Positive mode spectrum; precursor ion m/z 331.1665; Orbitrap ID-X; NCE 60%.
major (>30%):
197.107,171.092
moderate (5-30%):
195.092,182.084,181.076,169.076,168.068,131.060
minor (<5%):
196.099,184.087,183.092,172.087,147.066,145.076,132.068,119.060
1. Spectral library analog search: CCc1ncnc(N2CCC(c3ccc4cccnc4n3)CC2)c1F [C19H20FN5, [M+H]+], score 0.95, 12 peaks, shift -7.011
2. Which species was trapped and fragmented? [M+H]+
3. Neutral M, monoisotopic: 330.1593
4. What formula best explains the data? C19H18N6
5. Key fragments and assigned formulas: 197.107 C13H13N2+, 171.092 C11H11N2+, 168.068 C11H8N2+
6. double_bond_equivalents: 14
7. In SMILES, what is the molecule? c1cnc2nc(C3CCN(c4nccn5nccc45)CC3)ccc2c1
